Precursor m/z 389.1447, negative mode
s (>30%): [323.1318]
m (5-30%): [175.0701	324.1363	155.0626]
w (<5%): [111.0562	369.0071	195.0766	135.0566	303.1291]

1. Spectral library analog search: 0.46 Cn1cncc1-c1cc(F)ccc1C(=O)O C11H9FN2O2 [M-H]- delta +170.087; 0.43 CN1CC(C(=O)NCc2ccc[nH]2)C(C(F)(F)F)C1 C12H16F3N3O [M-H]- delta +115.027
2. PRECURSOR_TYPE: [M+HCOO]-
3. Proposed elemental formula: C15H19F3N4O2
4. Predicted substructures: amide, urea, pyridine, piperazine, trifluoromethyl
5. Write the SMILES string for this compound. CC(NC(=O)N1CCN(C(=O)CC(F)(F)F)CC1)c1ccccn1
6. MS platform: Bruker timsTOF Pro 2
7. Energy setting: stepped 20/40/60 eV
8. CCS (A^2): 200.6
